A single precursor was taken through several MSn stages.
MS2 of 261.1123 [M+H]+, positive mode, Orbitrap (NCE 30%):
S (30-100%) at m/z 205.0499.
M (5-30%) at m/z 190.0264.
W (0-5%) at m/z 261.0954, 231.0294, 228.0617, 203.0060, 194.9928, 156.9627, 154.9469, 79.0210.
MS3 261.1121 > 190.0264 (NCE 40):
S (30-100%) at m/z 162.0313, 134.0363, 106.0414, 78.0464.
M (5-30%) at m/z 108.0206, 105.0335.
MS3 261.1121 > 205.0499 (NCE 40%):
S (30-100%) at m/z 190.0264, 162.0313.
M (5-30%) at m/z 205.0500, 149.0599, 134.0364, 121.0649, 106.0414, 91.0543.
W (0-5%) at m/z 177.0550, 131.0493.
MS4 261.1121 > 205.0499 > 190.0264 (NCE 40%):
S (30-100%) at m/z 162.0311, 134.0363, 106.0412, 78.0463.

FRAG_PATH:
C15H17O4+ -(C5H11)-> C10H6O4+
C15H17O4+ -(C4H8)-> C11H9O4+ -(CH3)-> C10H6O4+
Which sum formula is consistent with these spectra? C15H16O4. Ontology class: Hydroxycoumarins. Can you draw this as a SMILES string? COc1cc2ccc(=O)oc2c(CC=C(C)C)c1O. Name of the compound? Cedrelopsin.
